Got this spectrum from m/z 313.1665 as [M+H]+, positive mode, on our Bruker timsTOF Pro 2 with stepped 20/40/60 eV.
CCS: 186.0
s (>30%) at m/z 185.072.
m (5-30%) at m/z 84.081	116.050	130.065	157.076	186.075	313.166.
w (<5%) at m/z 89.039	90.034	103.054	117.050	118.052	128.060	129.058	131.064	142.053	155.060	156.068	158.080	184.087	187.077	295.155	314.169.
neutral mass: 312.1586
formula: C17H20N4O2
rdbe: 10
smiles: O=C(NC1CCCCNC1=O)c1ccc(-n2ccc(C)n2)cc1
